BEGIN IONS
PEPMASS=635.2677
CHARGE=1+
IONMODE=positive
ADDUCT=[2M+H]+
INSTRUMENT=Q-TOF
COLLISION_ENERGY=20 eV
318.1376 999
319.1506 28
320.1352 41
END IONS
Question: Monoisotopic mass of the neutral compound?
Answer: 317.1297
Question: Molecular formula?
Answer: C14H23NO5S
